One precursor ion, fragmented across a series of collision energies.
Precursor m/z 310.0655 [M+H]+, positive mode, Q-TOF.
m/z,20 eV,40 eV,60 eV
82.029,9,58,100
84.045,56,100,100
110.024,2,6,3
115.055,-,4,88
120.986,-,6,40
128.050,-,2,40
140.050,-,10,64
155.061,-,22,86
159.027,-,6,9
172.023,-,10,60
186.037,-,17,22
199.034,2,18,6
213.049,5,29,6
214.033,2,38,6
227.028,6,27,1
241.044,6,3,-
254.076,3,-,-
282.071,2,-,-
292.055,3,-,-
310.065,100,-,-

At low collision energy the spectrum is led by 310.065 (C16H12N3O2S+); at high energy, 84.045 (C4H6NO+) takes over.
1. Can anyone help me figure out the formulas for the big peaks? 227.028 C12H7N2OS+; 199.034 C11H7N2S+; 186.037 C11H8NS+; 172.023 C10H6NS+; 120.986 C5HN2S+; 84.045 C4H6NO+; 82.029 C4H4NO+
2. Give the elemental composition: C16H11N3O2S
3. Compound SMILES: O=C(Nc1sc(-c2ccccc2)cc1C#N)c1cc(C)no1
